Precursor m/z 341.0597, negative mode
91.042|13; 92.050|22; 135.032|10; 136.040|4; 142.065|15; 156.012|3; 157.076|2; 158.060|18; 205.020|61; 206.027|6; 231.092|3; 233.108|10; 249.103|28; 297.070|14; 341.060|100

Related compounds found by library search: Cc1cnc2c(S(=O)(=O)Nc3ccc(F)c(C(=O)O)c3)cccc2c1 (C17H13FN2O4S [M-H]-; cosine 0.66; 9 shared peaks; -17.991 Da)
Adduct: [M-H]-
Neutral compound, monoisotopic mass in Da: 342.0674
Possible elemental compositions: C8H18Cl2F2N4O4 (-1.0 ppm), C17H14N2O4S (-1.3 ppm), C13H17ClF2O6 (-3.5 ppm), C17H12ClFN4O (-4.1 ppm); 58 CHNOPSFCl formulas within 5 ppm
Assigned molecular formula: C17H14N2O4S
Q: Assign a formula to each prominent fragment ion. 297.070 C16H13N2O2S-; 205.020 C10H7NO2S-; 142.065 C10H8N-; 92.050 C6H6N-; 91.042 C6H5N-
Neutral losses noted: CO2 (carbon dioxide) to 297.070
Does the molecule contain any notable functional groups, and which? carboxylic acid; aniline nitrogen; sulfonamide; benzene ring; pyridine
Name: 3-(6-methylquinoline-8-sulfonamido)benzoic acid
Top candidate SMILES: c12cccnc1c(S(=O)(=O)Nc1cccc(C(=O)O)c1)cc(C)c2
Which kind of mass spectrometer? Orbitrap ID-X
Energy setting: NCE 20/30/60 merged
